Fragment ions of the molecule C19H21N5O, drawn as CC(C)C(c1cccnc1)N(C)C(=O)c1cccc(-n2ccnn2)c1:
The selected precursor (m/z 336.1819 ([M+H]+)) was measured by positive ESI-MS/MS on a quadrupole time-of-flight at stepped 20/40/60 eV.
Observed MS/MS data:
[92.049 / 0.47 "C6H6N+", 93.057 / 0.19 "C6H7N+", 94.065 / 0.12 "C6H8N+", 106.065 / 0.13 "C7H8N+", 116.050 / 0.20 "C8H6N+", 117.058 / 0.33 "C8H7N+", 118.065 / 0.27 "C8H8N+", 120.081 / 0.20 "C8H10N+", 121.076 / 0.53 "C7H9N2+", 134.097 / 0.34 "C9H12N+", 136.112 / 0.31 "C9H14N+", 144.045 / 0.25, 157.076 / 0.19 "C10H9N2+", 197.084 / 0.13 "C11H9N4+", 308.176 / 0.83, 336.182 / 1.00 "C19H22N5O+"]
CCS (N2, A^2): 176.9
